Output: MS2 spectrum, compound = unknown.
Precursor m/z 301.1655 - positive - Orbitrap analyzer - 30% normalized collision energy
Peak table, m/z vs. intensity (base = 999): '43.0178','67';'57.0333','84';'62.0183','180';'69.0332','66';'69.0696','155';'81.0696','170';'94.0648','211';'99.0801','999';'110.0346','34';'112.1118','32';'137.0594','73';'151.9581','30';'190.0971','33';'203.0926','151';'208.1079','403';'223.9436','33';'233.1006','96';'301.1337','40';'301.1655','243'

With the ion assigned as [M+H]+, the free molecule has mass 301.1655 - 1.0073 = 300.1582.
The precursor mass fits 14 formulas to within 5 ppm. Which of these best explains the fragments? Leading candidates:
C16H28OS2 +0.2 ppm, 66%
C16H20N4O2 -1.3 ppm, 88%
C8H22ClFN8O -2.3 ppm, 67%
C9H17FN10O +3.8 ppm, 71%
Most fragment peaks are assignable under C16H20N4O2, so it is kept (-1.3 ppm, RDBE 9).
Main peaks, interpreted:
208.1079 C10H14N3O2+, loss of C6H7N
203.0926 C10H11N4O+, loss of C6H10O
99.0801 C6H11O+, loss of C10H10N4O
94.0648 C6H8N+, loss of C10H13N3O2
81.0696 C6H9+, loss of C10H12N4O2
69.0696 C5H9+, loss of C11H12N4O2
69.0332 C4H5O+, loss of C12H16N4O
57.0333 C3H5O+, loss of C13H16N4O
43.0178 C2H3O+, loss of C14H18N4O
Q: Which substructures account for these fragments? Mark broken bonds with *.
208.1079 *C(=O)Nc1cnn(CC2CCOCC2)c1
203.0926 *n1cc(NC(=O)Nc2ccccc2)cn1
99.0801 *CC1CCOCC1
94.0648 *Nc1ccccc1
In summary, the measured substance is C1(Cn2cc(NC(=O)Nc3ccccc3)cn2)CCOCC1, of composition C16H20N4O2.
